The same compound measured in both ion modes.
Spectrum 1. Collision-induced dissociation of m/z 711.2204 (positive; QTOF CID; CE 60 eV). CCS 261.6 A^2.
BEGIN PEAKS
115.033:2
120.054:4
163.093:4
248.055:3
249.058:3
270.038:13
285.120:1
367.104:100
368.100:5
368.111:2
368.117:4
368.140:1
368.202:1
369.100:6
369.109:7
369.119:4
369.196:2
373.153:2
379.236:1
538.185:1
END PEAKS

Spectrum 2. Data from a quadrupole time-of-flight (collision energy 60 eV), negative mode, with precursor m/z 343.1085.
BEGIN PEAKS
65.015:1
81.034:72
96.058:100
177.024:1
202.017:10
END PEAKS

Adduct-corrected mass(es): 344.1156 from 711.2204 as [2M+Na]+, 344.1158 from 343.1085 as [M-H]-.
formula	C16H17ClN6O
fragments	from the [2M+Na]+ precursor, 367.104 C16H17ClN6NaO+; 120.054 C4H7N3Na+
name	5-(2-chlorophenyl)-N-[2-(3-ethyl-4H-1,2,4-triazol-4-yl)ethyl]-1H-pyrazole-3-carboxamide
smiles	CCc1nncn1CCNC(=O)c1cc(-c2ccccc2Cl)[nH]n1
